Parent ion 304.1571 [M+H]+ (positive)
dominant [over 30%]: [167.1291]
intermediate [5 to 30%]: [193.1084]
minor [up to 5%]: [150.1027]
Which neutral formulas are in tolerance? C15H18FN5O (+0.9 ppm), C14H25NO4S (-2.0 ppm), C15H26FNS2 (+2.5 ppm), C13H23FN3O2P (-4.5 ppm), C18H17N5 (+4.7 ppm); 9 CHNOPSFCl formulas within 5 ppm
Molecular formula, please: C15H18FN5O
Formula, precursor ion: C15H19FN5O+
Putative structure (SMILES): Cc1cc(N(C)C)nc(CNC(=O)Nc2ccccc2F)n1
Instrument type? Orbitrap ID-X
CE: NCE 30
